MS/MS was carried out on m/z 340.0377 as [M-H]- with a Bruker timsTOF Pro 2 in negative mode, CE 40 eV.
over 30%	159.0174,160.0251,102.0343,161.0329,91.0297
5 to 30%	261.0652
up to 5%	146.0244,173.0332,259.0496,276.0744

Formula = C14H10F3N3O2S
Precursor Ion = C14H9F3N3O2S-
Fragments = 161.0329 C6H4F3N2-; 159.0174 C6H2F3N2-; 102.0343 C7H4N-; 91.0297 C5H3N2-
Smiles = N#Cc1ccc(CS(=O)(=O)Nc2cccc(C(F)(F)F)n2)cc1
Name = 1-(4-cyanophenyl)-N-[6-(trifluoromethyl)pyridin-2-yl]methanesulfonamide
